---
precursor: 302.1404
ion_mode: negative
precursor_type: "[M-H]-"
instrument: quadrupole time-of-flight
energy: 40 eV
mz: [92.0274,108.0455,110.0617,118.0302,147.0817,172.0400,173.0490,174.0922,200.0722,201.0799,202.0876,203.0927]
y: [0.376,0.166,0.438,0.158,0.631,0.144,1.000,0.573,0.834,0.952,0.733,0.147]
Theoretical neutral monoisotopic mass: 303.1471. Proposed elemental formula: C17H21NO4. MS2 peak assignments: 202.0876 C12H12NO2-; 201.0799 C12H11NO2-; 200.0722 C12H10NO2-; 173.0490 C10H7NO2-; 147.0817 C10H11O-. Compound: 1-[4-(cyclopropylmethoxy)benzoyl]piperidine-2-carboxylic acid. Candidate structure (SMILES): C(=O)(O)C1CCCCN1C(=O)c1ccc(OCC2CC2)cc1.
